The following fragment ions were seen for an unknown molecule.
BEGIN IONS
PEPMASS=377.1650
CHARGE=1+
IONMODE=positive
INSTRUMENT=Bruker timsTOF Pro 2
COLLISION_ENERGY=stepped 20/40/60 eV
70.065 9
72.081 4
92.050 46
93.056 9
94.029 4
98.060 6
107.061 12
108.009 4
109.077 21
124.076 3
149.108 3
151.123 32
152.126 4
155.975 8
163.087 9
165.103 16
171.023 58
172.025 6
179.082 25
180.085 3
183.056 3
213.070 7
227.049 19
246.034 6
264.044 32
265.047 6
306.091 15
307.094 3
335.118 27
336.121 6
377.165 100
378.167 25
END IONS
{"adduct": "[M+H]+", "formula": "C18H24N4O3S", "smiles": "CC(C)N(Cc1ccccn1)S(=O)(=O)c1c[nH]c(C(=O)N2CCCC2)c1"}
